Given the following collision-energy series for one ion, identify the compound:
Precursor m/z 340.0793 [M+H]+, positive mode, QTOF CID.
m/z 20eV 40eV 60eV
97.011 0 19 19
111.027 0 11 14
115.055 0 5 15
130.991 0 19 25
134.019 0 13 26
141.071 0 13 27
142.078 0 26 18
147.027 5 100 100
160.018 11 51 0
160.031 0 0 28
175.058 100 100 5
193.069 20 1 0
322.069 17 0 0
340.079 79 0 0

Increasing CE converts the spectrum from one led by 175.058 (C11H11S+) to one led by 147.027 (C9H7S+).
Fragments: 322.069 C14H16N3O2S2+; 193.069 C11H13OS+; 175.058 C11H11S+; 147.027 C9H7S+; 134.019 C8H6S+; 130.991 C3H3N2O2S+; 111.027 C6H7S+; 97.011 C5H5S+
Formula: C14H17N3O3S2
Smiles: C1Cc2ccsc2C2(CCN(S(=O)(=O)c3ncc[nH]3)CC2)O1
Name: 1-(1H-imidazole-2-sulfonyl)-4',5'-dihydrospiro[piperidine-4,7'-thieno[2,3-c]pyran]
